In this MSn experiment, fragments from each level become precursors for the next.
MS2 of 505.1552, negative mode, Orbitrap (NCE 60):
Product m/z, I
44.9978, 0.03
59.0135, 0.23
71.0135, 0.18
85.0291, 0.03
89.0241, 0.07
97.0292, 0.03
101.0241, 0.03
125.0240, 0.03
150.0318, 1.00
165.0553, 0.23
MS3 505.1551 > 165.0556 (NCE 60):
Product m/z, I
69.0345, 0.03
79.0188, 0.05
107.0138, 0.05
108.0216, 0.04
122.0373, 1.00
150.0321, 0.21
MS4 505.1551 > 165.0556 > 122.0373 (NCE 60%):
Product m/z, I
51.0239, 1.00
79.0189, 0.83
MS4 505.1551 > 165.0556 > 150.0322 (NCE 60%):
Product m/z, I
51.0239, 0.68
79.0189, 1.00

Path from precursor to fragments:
C21H29O14- -(C12H20O11)-> C9H9O3- -(C2H3O)-> C7H6O2-
C21H29O14- -(C12H20O11)-> C9H9O3- -(CH3)-> C8H6O3-
ADDUCT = [M+HCOO]-
FORMULA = C20H28O12
CLASS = Carbohydrates and carbohydrate conjugates
NAME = Neolloydosin
SMILES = C1(Oc2ccc(C(C)=O)cc2OC)OC(COC2OCC(O)C(O)C2O)C(O)C(O)C1O
